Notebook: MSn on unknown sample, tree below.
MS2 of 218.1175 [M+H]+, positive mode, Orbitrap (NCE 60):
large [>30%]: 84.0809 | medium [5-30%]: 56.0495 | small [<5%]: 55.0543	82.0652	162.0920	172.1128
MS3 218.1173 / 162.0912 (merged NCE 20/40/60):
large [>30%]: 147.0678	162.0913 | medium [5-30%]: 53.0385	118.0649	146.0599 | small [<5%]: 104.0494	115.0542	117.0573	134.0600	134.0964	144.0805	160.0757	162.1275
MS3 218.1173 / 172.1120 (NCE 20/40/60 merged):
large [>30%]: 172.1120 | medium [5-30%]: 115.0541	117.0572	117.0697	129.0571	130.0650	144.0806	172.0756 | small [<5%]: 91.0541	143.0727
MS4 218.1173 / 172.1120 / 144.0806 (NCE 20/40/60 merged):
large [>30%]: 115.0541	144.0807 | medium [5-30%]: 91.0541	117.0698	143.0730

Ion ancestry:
C13H16NO2+, minus C3H4O gives C10H12NO+
C13H16NO2+, minus CH2O2 gives C12H14N+, minus C2H4 gives C10H10N+
FORMULA: C13H15NO2
CLASS: Indolizidines
NP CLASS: Alkaloids > Lysine alkaloids
NAME: Securinine
SMILES: O=C1C=C2C=CC3CC2(O1)C1CCCCN31
